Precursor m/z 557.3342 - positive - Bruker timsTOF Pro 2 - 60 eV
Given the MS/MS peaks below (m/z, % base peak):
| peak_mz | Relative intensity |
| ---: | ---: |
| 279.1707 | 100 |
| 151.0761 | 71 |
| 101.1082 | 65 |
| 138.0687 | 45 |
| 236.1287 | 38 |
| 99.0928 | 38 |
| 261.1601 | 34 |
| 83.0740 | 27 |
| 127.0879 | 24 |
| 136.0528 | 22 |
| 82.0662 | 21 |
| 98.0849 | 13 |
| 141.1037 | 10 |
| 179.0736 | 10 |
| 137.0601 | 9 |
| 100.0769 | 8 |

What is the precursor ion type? [2M+H]+. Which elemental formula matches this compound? C15H22N2O3. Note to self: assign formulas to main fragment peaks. 279.1707 C15H23N2O3+; 151.0761 C9H11O2+; 101.1082 C5H13N2+. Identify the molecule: 1-(1,4-diazepan-1-yl)-2-(2-methoxy-4-methylphenoxy)ethan-1-one. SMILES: COc1cc(C)ccc1OCC(=O)N1CCCNCC1.
